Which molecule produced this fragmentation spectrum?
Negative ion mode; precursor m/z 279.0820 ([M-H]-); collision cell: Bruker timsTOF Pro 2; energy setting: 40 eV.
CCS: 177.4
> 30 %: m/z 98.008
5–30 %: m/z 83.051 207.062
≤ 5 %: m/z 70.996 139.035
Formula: C13H16N2O3S
Groups: carboxylic acid; amide; thiazole
Smiles: C(=O)(O)C1CC1C(=O)NC1(c2nc(C)cs2)CCC1
